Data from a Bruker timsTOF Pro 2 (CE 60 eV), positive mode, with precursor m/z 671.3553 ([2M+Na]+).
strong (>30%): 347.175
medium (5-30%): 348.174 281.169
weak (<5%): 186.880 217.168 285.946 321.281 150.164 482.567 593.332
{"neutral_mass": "324.1838", "formula": "C20H24N2O2", "precursor_ion": "C40H48N4NaO4+", "smiles": "Cc1ccc(OC2CCN(C(=O)C(N)c3ccccc3)CC2)cc1"}
